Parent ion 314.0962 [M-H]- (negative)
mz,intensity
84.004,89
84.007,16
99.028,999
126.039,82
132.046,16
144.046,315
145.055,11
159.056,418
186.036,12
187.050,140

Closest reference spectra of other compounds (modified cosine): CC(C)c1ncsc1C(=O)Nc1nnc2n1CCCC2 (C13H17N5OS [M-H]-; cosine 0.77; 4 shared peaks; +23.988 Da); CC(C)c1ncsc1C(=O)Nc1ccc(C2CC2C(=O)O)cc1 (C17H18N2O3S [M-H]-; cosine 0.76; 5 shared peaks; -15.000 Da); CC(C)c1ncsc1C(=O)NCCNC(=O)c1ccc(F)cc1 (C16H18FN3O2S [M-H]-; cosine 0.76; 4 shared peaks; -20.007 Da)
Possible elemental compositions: C16H17N3O2S (-2.1 ppm), C17H18NO3P (+3.3 ppm), C12H23Cl2NO4 (+9.7 ppm); 48 CHNOPSFCl formulas within 10 ppm
Top-ranked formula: C16H17N3O2S
Write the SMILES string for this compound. CC(C)c1ncsc1C(=O)NC1Cc2ccccc2NC1=O
Which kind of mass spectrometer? Bruker timsTOF Pro 2
Collision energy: 40 eV
CCS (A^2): 177.9
